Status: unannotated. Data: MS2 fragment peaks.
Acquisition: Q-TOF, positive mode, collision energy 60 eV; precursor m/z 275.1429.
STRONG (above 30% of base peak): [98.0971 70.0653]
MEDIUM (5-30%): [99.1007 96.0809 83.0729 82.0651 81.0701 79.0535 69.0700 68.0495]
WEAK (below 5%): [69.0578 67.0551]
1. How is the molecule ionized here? [M+H]+
2. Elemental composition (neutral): C12H22N2O3S
3. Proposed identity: N-(1,1-dioxo-1lambda6-thian-3-yl)-3-methylpiperidine-3-carboxamide
4. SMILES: CC1(C(=O)NC2CCCS(=O)(=O)C2)CCCNC1
